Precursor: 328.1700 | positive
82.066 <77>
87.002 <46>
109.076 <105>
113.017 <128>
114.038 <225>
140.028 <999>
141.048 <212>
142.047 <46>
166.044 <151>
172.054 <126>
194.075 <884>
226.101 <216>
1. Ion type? [M+H]+
2. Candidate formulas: C15H25N3O3S (+3.2 ppm), C15H25F4NS (-5.1 ppm), C12H23F2N3O5 (+6.6 ppm); 34 CHNOPSFCl formulas within 10 ppm
3. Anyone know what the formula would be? C15H25N3O3S
4. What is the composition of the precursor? C15H26N3O3S+
5. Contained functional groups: methoxy, piperidine
6. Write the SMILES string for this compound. COCCc1nsc(N2CCC(OCC3CCCO3)CC2)n1
7. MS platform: Bruker timsTOF Pro 2
8. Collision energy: 40 eV
9. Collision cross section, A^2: 177.4
